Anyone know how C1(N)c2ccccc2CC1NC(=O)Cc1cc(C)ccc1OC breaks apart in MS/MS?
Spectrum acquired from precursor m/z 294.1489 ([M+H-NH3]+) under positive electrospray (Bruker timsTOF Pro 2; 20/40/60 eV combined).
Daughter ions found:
+++, 30-100%: [105.0707,132.0817,135.0811]
++, 5-30%: [77.0400,115.0552,117.0580,294.1499]
Ion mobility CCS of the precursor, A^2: 179.7
